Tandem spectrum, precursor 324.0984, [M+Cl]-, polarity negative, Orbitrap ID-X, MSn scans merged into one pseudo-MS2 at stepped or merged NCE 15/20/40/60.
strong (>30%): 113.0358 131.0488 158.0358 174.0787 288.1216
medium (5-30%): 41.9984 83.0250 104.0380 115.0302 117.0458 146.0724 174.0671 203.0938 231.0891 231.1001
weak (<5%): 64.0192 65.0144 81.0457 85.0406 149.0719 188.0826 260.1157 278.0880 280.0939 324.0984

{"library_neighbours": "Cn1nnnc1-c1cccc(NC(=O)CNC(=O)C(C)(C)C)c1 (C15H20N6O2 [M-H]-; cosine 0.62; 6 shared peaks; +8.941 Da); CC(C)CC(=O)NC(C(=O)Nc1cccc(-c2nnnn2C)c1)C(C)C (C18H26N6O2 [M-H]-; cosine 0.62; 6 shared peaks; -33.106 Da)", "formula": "C12H15N7O2", "fragments": "288.1216 C12H14N7O2-, 174.0787 C8H8N5-, 113.0358 C4H5N2O2-", "smiles": "Cn1nnnc1-c1cccc(NC(=O)CNC(=O)CN)c1"}
